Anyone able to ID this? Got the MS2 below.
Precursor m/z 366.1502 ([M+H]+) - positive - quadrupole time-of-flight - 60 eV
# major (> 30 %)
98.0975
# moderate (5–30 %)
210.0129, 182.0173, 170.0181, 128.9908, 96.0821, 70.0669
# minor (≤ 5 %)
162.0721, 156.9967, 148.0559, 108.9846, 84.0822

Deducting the [M+H]+ adduct from the precursor gives 366.1502 - 1.0073 = 365.1429 Da.
Of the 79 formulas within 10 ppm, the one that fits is C17H21ClFN5O (+2.9 ppm, RDBE 9).
Formulas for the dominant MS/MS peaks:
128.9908 C6H3ClF+, loss of C11H19N5O
98.0975 C6H12N+, loss of C11H10ClFN4O
96.0821 C6H10N+, loss of C11H12ClFN4O
84.0822 C5H10N+, loss of C12H12ClFN4O; tetrahydropyridinium (piperidine type)
70.0669 C4H8N+, loss of C13H14ClFN4O
Observed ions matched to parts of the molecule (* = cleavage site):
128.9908 *c1ccc(F)c(Cl)c1
98.0975 *C1CCCN(C)C1
96.0821 *C1CCCN(C)C1
Top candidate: 1-(3-chloro-4-fluorophenyl)-N,5-dimethyl-N-(1-methylpiperidin-3-yl)-1H-1,2,3-triazole-4-carboxamide, C17H21ClFN5O, SMILES Fc1ccc(-n2nnc(C(=O)N(C)C3CCCN(C)C3)c2C)cc1Cl
